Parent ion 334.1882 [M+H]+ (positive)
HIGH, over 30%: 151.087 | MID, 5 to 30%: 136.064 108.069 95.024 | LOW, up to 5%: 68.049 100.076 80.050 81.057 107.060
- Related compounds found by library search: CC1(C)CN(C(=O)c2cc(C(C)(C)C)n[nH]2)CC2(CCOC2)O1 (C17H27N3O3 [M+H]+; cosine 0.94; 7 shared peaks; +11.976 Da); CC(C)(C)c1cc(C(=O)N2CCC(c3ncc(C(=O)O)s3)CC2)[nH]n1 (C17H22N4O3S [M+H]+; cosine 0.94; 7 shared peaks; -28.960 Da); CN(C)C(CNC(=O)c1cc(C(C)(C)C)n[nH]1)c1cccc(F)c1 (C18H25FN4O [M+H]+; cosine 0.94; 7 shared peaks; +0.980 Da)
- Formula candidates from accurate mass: C16H23N5O3 (+2.5 ppm), C10H25F2N5O5 (-4.4 ppm), C13H27N5O3S (-7.6 ppm); 23 CHNOPSFCl formulas within 10 ppm
- Chemical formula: C16H23N5O3
- Main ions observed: 151.087 C8H11N2O+, 108.069 C6H8N2+, 95.024 C4H3N2O+
- Inferred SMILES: COC1CC(c2nc(C)no2)N(C(=O)c2cc(C(C)(C)C)n[nH]2)C1
- Instrument: Bruker timsTOF Pro 2
- Collision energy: 60 eV
- Collision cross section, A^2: 181.7
